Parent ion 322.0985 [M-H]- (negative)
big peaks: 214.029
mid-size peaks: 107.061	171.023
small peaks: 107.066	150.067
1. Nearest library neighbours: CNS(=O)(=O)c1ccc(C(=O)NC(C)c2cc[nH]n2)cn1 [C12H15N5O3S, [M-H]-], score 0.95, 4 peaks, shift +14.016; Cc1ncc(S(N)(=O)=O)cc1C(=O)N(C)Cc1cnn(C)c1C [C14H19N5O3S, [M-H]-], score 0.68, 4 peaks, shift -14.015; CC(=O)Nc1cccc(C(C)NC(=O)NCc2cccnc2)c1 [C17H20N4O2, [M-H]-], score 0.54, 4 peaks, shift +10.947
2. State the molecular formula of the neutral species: C13H17N5O3S
3. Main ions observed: 214.029 C7H8N3O3S-, 171.023 C6H7N2O2S-, 107.061 C6H7N2-
4. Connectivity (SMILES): CNS(=O)(=O)c1ccc(C(=O)NC(C)(C)c2ncc[nH]2)cn1
5. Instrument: Bruker timsTOF Pro 2
6. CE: 20/40/60 eV combined
7. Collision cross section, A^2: 177.9
